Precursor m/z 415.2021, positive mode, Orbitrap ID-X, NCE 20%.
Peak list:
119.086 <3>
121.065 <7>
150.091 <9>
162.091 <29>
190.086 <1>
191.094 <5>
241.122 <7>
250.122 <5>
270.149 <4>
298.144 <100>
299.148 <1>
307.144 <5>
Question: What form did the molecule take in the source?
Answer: [M+H]+
Question: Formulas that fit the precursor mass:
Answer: C26H26N2O3 (+1.2 ppm), C20H32Cl2N4O (-1.2 ppm), C18H27F5N2O3 (+1.5 ppm), C18H36ClFN2OS2 (+1.6 ppm), C18H30N4O5S (+2.7 ppm); 57 CHNOPSFCl formulas within 5 ppm
Question: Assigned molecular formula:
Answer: C26H26N2O3
Question: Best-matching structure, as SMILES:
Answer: COc1ccc(C(CNC(=O)COc2ccccc2C)c2c[nH]c3ccccc23)cc1
